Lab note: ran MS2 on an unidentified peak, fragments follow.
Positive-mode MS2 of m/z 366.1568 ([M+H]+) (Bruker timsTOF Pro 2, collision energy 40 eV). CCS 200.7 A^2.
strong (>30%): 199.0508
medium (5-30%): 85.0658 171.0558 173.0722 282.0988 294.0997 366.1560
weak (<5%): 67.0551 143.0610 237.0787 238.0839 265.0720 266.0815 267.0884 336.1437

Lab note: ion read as [M+H]+, so M = 366.1568 - 1.0073 = 365.1495 Da.
Of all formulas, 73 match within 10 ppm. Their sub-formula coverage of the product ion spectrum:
C11H21ClFN9O2 +1.2 ppm, 98%
C19H19N5O3 +2.0 ppm, 100%
C17H24N3O4P -2.5 ppm, 99%
C14H20ClN9O +4.4 ppm, 99%
C13H20N9O2P +4.8 ppm, 99%
In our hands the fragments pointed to C19H19N5O3: +2.0 ppm, RDBE 13.
The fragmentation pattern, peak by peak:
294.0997 C15H12N5O2+, loss of C4H8O
282.0988 C14H12N5O2+, loss of C5H8O
199.0508 C11H7N2O2+, loss of C8H13N3O
171.0558 C10H7N2O+, loss of C9H13N3O2
85.0658 C5H9O+, loss of C14H11N5O2
Putative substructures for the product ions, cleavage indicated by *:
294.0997 *Cn1cc(NC(=O)c2cccc(Oc3cnccn3)c2)cn1
282.0988 *n1cc(NC(=O)c2cccc(Oc3cnccn3)c2)cn1
199.0508 *C(=O)c1cccc(Oc2cnccn2)c1
171.0558 *c1cccc(Oc2cnccn2)c1
Hit: N-{1-[(oxolan-2-yl)methyl]-1H-pyrazol-4-yl}-3-(pyrazin-2-yloxy)benzamide, C19H19N5O3, O=C(Nc1cnn(CC2CCCO2)c1)c1cccc(Oc2cnccn2)c1
Configuration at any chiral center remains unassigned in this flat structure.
